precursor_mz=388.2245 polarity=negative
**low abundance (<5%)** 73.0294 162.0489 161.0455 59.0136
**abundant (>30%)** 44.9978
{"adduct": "[M+HCOO]-", "candidate_formulas": "C20H29N3O2 (+0.9 ppm), C13H29N9S (-1.1 ppm), C17H30FN3O3 (-2.4 ppm); 13 CHNOPSFCl formulas within 5 ppm", "formula": "C20H29N3O2", "precursor_ion": "C21H30N3O4-", "name": "1-[3-oxo-3-(piperidin-1-yl)propyl]-3-[(1,2,3,4-tetrahydronaphthalen-1-yl)methyl]urea", "smiles": "O=C(NCCC(=O)N1CCCCC1)NCC1CCCc2ccccc21", "instrument": "Orbitrap ID-X, MSn scans merged into one pseudo-MS2", "collision_energy": "stepped or merged NCE 15/20/40/60"}
